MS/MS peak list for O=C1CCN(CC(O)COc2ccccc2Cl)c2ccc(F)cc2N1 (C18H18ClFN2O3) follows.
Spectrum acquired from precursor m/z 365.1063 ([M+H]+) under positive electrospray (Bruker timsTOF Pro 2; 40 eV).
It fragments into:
Peak m/z,int
137.0520,29
138.0592,15
139.0668,16
140.0747,9
149.0520,10
150.0592,10
151.0670,100
153.0833,67
164.0750,34
177.0830,41
178.0910,93
CCS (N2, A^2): 177.9
